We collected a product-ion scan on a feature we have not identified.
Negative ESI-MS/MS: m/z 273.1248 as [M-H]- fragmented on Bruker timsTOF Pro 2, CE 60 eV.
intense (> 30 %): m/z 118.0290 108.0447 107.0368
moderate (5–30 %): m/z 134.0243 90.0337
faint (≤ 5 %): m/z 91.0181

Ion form [M-H]-; neutral M computed as 273.1248 + 1.0073 = 274.1321.
The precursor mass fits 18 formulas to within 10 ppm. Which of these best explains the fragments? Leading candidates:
C15H18N2O3 +1.2 ppm, 100%
C8H18N8OS -1.3 ppm, 100%
C9H19N6O2P +5.0 ppm, 100%
Tie-break: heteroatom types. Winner C15H18N2O3 (+1.2 ppm, RDBE 8); runner-up C8H18N8OS needs more element kinds.
Going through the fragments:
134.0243 C7H4NO2-, loss of C8H13NO
118.0290 C7H4NO-, loss of C8H13NO2
108.0447 C6H6NO-, loss of C9H11NO2
107.0368 C6H5NO-, loss of C9H12NO2
90.0337 C6H4N-, loss of C9H13NO3
These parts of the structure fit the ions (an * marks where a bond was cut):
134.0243 *Oc1ccccc1NC(*)=O
118.0290 *C(=O)Nc1ccccc1*
108.0447 *Nc1ccccc1O*
107.0368 *Nc1ccccc1O*
It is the C15H18N2O3 compound drawn as CC1(CNC(=O)CC2Oc3ccccc3NC2=O)CC1.
